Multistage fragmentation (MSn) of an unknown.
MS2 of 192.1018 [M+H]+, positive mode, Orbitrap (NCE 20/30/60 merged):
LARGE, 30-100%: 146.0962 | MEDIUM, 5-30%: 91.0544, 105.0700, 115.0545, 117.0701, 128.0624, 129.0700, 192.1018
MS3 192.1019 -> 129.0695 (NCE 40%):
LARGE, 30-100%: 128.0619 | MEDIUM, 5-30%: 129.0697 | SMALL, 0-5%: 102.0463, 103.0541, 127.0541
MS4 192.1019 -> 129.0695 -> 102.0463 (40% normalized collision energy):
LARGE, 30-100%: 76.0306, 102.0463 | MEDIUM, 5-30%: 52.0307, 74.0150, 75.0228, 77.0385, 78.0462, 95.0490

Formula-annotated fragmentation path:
C11H14NO2+ -(CH5NO2)-> C10H9+ -(C2H3)-> C8H6+
Q: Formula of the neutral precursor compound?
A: C11H13NO2
Q: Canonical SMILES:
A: O=C(O)C1NCCC1c1ccccc1
